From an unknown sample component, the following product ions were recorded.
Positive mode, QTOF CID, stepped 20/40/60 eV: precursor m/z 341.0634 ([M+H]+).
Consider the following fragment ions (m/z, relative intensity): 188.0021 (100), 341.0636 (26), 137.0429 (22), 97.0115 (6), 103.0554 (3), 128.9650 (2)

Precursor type [M+H]+; M(neutral) = 341.0634 - 1.0073 = 340.0561 Da.
Elemental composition C14H16N2O4S2 (+2.9 ppm, RDBE 8), picked from 120 formulas within 10 ppm.
Breaking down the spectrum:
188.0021 C6H6NO4S+, loss of C8H11NS
137.0429 C8H9S+, loss of C6H8N2O4S
97.0115 C5H5S+, loss of C9H12N2O4S
Assign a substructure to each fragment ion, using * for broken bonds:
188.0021 *C(=O)c1cc(S(N)(=O)=O)oc1C
137.0429 *CCc1sccc1C(*)C
97.0115 *Cc1sccc1*
The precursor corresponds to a C14H16N2O4S2 species with structure Cc1oc(S(N)(=O)=O)cc1C(=O)N1CCc2sccc2C1C.
Because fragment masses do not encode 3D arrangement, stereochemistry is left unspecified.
